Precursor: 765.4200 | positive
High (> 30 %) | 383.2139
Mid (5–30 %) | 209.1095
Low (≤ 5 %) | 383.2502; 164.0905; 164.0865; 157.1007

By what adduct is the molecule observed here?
[2M+H]+
Neutral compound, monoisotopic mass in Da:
382.2057
What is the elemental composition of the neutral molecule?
C23H27FN2O2
Can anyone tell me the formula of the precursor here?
C46H55F2N4O4+
2D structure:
O=C1C(NCC2(c3ccccc3)CCOCC2)CCCN1c1cccc(F)c1
Instrument:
Bruker timsTOF Pro 2
Which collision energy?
40 eV
CCS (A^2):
267.4
